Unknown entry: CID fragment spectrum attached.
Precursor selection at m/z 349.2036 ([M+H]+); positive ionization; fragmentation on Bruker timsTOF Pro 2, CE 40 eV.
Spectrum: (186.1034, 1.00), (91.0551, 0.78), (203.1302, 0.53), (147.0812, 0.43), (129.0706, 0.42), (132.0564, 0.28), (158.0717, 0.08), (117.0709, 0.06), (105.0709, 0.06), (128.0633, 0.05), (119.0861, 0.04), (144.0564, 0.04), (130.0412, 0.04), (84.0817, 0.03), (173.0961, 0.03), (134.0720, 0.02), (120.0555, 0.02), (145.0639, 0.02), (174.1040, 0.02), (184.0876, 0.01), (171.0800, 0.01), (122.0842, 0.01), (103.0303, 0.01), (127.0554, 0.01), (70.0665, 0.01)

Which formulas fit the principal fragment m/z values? 203.1302 C11H15N4+; 186.1034 C11H12N3+; 147.0812 C10H11O+; 129.0706 C10H9+; 91.0551 C7H7+. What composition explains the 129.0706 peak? C10H9+. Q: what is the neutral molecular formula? C21H24N4O. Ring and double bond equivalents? 12. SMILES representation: N#Cc1ccc(NCC2CCCN2C(=O)CCCc2ccccc2)cn1.
